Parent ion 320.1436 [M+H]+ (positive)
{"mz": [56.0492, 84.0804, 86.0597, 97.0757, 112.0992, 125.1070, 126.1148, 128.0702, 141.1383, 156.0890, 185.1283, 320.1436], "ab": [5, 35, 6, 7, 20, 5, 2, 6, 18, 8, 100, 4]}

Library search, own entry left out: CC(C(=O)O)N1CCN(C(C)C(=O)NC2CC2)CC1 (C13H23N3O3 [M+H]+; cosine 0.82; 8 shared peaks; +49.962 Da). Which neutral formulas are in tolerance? C11H24F3N3S2 (-0.2 ppm), C11H24F2NO5P (+1.0 ppm), C16H18F5N (+1.2 ppm), C16H21N3O2S (+2.7 ppm), C10H23F2N3O4S (-4.4 ppm); 21 CHNOPSFCl formulas within 5 ppm. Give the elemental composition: C16H21N3O2S. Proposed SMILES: CC(c1nc2ccccc2s1)N1CCN(CCC(=O)O)CC1. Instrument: Orbitrap ID-X. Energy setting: NCE 20/30/60 merged.
